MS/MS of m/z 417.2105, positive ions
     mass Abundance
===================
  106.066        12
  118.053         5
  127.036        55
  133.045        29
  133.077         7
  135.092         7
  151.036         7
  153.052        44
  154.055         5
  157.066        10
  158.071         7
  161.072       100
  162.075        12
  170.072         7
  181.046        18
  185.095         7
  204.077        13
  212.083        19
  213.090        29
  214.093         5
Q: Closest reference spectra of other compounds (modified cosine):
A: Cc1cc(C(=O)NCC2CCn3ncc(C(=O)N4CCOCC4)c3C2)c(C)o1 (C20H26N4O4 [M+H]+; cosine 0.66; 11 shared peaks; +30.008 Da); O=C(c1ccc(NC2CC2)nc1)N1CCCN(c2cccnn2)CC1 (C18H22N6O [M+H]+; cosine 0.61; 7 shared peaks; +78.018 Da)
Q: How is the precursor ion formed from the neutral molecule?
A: [M+H]+
Q: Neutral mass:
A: 416.2024
Q: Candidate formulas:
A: C22H26F2N4O2 (+2.0 ppm), C21H31ClF2N2O2 (-2.4 ppm), C14H25FN10O4 (-2.9 ppm); 109 CHNOPSFCl formulas within 10 ppm
Q: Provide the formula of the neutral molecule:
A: C22H26F2N4O2
Q: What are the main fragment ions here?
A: 204.077 C10H10N3O2+, 181.046 C10H7F2O+, 170.072 C10H8N3+, 158.071 C9H8N3+, 153.052 C9H7F2+, 151.036 C9H5F2+, 135.092 C8H11N2+, 127.036 C7H5F2+
Q: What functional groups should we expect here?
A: amide, benzene ring, pyrazole, aryl fluoride
Q: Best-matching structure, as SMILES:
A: C(=O)(NCC1CCn2ncc(C(=O)NC(C)C)c2C1)C1CC1c1c(F)cccc1F
Q: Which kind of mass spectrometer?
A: Bruker timsTOF Pro 2
Q: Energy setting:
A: 60 eV
Q: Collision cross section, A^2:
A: 200.7
